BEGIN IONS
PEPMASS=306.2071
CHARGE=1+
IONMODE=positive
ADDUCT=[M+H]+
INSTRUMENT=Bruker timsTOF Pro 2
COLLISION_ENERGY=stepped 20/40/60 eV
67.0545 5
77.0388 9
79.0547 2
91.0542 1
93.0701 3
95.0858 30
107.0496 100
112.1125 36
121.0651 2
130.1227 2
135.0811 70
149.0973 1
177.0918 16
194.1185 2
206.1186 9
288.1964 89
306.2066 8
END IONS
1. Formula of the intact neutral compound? C18H27NO3
2. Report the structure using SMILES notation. CCOc1ccc(CCC(=O)NCC2CCCC(O)C2)cc1
